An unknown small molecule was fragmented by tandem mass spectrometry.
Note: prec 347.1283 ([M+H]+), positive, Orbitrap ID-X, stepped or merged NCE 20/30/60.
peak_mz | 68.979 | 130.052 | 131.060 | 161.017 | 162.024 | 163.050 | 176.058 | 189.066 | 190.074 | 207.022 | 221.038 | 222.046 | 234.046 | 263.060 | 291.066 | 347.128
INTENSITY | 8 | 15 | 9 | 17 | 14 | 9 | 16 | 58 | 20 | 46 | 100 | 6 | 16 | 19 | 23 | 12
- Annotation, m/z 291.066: C11H11N6O2S+
- Can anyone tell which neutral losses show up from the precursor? C4H8 (butene) to 291.066
- Top-ranked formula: C15H18N6O2S
- Functional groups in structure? ester; methoxy; thioether; pyridine; imidazole
- Structure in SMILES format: COC(=O)c1cccn2cc(CSc3nnnn3C(C)(C)C)nc12
- Best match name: methyl 2-{[(1-tert-butyl-1H-1,2,3,4-tetrazol-5-yl)sulfanyl]methyl}imidazo[1,2-a]pyridine-8-carboxylate
